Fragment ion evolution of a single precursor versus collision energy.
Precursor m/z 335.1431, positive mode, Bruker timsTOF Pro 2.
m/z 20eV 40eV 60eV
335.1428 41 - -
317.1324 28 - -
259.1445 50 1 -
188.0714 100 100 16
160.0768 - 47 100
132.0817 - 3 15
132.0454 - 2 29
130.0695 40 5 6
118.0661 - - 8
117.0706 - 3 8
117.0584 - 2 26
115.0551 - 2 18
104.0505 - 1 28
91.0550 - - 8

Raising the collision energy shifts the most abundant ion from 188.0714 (C11H10NO2+) to 160.0768 (C10H10NO+).
{"adduct": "[M+H]+", "formula": "C17H22N2O3S", "smiles": "CC1(C)CN(C(=O)c2cccc(N3CCCC3=O)c2)CCS1=O"}
